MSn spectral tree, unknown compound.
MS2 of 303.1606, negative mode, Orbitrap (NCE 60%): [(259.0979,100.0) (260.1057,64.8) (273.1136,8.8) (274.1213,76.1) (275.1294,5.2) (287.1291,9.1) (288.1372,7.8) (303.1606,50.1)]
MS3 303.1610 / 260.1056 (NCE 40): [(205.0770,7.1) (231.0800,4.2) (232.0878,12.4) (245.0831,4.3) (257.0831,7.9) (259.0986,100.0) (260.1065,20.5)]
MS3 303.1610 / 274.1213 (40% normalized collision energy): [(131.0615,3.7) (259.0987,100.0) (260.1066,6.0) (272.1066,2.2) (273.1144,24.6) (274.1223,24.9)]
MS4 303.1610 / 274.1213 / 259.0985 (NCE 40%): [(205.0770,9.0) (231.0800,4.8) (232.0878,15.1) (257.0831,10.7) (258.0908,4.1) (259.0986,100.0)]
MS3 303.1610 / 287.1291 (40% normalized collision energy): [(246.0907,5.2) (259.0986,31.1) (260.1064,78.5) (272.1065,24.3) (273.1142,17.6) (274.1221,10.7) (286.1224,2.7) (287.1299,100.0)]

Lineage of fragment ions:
C19H19N4-, minus C3H7 gives C16H12N4-
C19H19N4-, minus C2H5 gives C17H14N4-, minus CH3 gives C16H11N4-
C19H19N4-, minus CH4 gives C18H15N4-
ADDUCT	[M-H]-
FORMULA	C19H20N4
SMILES	CCCc1nc2c(C)cc(-c3nc4ccccc4n3C)cc2[nH]1
